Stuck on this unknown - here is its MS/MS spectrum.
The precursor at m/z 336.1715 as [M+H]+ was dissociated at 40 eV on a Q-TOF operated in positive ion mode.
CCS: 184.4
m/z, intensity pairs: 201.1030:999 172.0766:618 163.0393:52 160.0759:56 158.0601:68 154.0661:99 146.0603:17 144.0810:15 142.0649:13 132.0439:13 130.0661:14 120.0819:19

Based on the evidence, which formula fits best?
C20H21N3O2
Inferred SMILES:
Cc1ccccc1NC(=O)CN1CCC2(C1)C(=O)Nc1ccccc12
